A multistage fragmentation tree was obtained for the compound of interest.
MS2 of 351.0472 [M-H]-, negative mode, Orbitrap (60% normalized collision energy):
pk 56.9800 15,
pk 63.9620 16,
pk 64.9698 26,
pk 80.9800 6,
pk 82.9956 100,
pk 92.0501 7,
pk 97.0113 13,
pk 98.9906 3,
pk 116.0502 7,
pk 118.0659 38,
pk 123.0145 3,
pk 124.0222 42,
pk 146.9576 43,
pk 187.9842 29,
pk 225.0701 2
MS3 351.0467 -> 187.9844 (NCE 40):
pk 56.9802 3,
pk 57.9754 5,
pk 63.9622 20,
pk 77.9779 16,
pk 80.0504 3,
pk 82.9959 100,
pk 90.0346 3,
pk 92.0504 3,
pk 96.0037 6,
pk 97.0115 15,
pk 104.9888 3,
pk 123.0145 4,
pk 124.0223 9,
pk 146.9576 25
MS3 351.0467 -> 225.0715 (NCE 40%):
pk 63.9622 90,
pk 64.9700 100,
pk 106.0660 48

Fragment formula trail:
C15H15N2O4S2- -(C9H9NO2)-> C6H6NO2S2-
C15H15N2O4S2- -(C5H2O2S)-> C10H13N2O2S-
Candidate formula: C15H16N2O4S2. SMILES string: O=C(O)c1cc(S(=O)(=O)N2CCN(c3ccccc3)CC2)cs1.
